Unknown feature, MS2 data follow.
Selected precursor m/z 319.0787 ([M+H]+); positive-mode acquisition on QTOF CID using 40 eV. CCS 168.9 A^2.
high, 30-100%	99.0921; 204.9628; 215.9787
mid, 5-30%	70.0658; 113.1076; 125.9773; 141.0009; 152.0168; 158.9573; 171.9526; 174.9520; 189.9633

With [M+H]+ as the ion type, we get M = 319.0787 - 1.0073 = 318.0714.
Filtering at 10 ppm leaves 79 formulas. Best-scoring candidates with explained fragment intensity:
C12H18N2O4S2 +2.0 ppm, 98%
C9H14ClF3N4O3 +2.4 ppm, 75%
C8H14F3N4O4P +3.0 ppm, 75%
C14H17Cl2FN2O +3.9 ppm, 76%
Peak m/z 171.9526 is consistent with C5H2NO2S2+, a subformula of C12H18N2O4S2 but not of C14H17Cl2FN2O.
Note: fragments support C12H18N2O4S2 best. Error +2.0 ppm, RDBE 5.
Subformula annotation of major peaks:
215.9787 C7H6NO3S2+, loss of C5H13NO
204.9628 C6H5O4S2+, loss of C6H14N2
189.9633 C5H4NO3S2+, loss of C7H15NO
174.9520 C5H3O3S2+, loss of C7H16N2O
171.9526 C5H2NO2S2+, loss of C7H17NO2
125.9773 C5H2O2S+, loss of C7H17N2O2S
99.0921 C5H11N2+, loss of C7H8O4S2
Structural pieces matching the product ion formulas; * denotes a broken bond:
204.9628 *S(=O)(=O)c1ccsc1C(=O)OC
174.9520 *C(=O)c1sccc1S(*)(=O)=O
125.9773 *OC(=O)c1sccc1*
Match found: C12H18N2O4S2 / COC(=O)c1sccc1S(=O)(=O)N1CCNC(C)C1C
